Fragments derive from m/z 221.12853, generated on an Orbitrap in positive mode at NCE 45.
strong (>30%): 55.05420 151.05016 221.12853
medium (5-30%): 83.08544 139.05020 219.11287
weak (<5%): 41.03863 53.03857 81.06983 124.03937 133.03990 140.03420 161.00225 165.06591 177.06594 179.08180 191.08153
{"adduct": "[M+H]+", "precursor_ion": "C12H17N2O2+", "formula": "C12H16N2O2", "rdbe": "6", "smiles": "CC1CCCN(c2cc(C(=O)O)ccn2)C1"}
